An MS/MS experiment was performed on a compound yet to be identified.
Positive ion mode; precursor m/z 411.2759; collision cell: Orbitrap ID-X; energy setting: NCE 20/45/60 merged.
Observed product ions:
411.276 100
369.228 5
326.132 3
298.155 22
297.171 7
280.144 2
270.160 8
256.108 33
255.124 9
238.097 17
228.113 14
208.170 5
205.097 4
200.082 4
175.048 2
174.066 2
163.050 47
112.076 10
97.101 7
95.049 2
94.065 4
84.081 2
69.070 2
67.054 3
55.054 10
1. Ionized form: [M+H]+
2. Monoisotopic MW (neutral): 410.2682
3. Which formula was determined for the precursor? C24H35N4O2+
4. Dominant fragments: 298.155 C17H20N3O2+; 256.108 C14H14N3O2+; 238.097 C14H12N3O+
5. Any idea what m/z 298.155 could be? C17H20N3O2+
6. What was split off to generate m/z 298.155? C7H15N
7. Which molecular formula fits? C24H34N4O2
8. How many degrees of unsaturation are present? 10
9. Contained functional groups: amide; aniline nitrogen; benzene ring; piperidine
10. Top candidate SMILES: O=C(NC1CCCCC1C)C1CCCN(c2nc3ccccc3nc2OCCC)C1
